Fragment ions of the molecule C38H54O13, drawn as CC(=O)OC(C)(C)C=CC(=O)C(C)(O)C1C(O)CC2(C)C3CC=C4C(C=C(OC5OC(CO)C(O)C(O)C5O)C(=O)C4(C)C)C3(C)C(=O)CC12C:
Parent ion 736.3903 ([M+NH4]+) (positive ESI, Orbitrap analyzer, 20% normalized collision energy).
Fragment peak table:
over 30%: 479.2794 [C30H39O5+],497.2902 [C30H41O6+]
5 to 30%: 297.1851 [C20H25O2+],341.2106 [C22H29O3+],461.2694 [C30H37O4+]
